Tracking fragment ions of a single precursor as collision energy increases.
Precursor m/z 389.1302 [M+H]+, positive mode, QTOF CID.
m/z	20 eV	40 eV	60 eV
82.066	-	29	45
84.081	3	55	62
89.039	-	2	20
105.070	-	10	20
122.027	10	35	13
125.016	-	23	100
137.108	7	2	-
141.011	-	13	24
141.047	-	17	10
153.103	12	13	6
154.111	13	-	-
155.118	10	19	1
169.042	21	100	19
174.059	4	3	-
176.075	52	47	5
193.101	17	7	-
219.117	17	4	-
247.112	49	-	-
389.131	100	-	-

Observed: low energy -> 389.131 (C17H26ClN2O4S+) base peak; high energy -> 125.016 (C7H6Cl+) base peak.
fragments: 247.112 C10H19N2O3S+; 176.075 C7H14NO2S+; 169.042 C9H10ClO+; 155.118 C8H15N2O+; 154.111 C8H14N2O+; 153.103 C8H13N2O+; 141.047 C8H10Cl+; 141.011 C7H6ClO+
formula: C17H25ClN2O4S
smiles: S(=O)(=O)(CC)N1CCC(NC(=O)C(C)Oc2ccc(Cl)cc2C)CC1
